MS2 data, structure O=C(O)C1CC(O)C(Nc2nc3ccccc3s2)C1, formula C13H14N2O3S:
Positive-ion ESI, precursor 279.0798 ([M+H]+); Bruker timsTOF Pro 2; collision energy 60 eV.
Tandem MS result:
strong (>30%): 150.025 151.032 109.011 123.014 124.022
medium (5-30%): 96.003 136.022 173.030 150.001 175.033 135.014 134.006 80.050 177.012 118.053 108.003 83.050 92.050 149.016 174.031
Ion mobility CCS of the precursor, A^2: 160.3
